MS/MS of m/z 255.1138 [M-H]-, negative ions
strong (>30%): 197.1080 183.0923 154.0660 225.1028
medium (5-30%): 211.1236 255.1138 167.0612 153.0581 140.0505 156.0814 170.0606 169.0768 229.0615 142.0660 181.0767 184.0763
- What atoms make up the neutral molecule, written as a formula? C15H16N2O2
- Precursor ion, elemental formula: C15H15N2O2-
- Annotate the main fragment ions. 225.1028 C14H13N2O-; 211.1236 C14H15N2-; 197.1080 C13H13N2-; 183.0923 C12H11N2-; 167.0612 C11H7N2-; 154.0660 C11H8N-; 153.0581 C11H7N-; 140.0505 C10H6N-
- Losses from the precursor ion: CH2O (formaldehyde) to 225.1028; CO2 (carbon dioxide) to 211.1236
- Index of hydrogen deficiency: 9
- Translate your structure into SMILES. CCN1CCc2nc3ccccc3c(C(=O)O)c2C1
- Which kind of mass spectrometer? Orbitrap ID-X, MSn scans merged into one pseudo-MS2
- Collision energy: merged NCE 20/30/40/60
